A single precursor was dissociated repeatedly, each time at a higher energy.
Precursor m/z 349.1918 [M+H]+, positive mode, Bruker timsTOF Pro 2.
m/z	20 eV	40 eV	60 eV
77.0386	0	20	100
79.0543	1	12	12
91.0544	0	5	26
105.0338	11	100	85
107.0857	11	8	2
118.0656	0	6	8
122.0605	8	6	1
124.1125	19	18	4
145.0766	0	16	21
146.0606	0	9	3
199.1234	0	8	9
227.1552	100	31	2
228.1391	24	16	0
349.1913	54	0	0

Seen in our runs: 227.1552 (C15H19N2+) tops the low-energy scan, 77.0386 (C6H5+) tops the high-energy scan.
Top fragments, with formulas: 228.1391 C15H18NO+; 227.1552 C15H19N2+; 145.0766 C9H9N2+; 124.1125 C8H14N+; 107.0857 C8H11+; 105.0338 C7H5O+; 91.0544 C7H7+; 79.0543 C6H7+. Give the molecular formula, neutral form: C22H24N2O2. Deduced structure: O=C(NCC1CC2(CCC2)CN1C(=O)c1ccccc1)c1ccccc1.
